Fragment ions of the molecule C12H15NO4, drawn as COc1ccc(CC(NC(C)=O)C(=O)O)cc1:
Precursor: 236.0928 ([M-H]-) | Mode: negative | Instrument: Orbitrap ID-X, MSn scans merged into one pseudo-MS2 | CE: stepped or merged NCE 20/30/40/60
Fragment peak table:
strong (>30%): 177.055 [C10H9O3-] 194.081 [C10H12NO3-] 236.092 [C12H14NO4-]
medium (5-30%): 41.998 [CNO-] 58.030 [C2H4NO-] 70.030 [C3H4NO-] 72.009 [C2H2NO2-] 103.055 [C8H7-] 106.042 [C7H6O-] 117.035 [C8H5O-] 118.042 [C8H6O-] 119.050 [C8H7O-] 133.066 [C9H9O-]
weak (<5%): 131.050 [C9H7O-] 134.061 [C8H8NO-] 192.102 [C11H14NO2-]
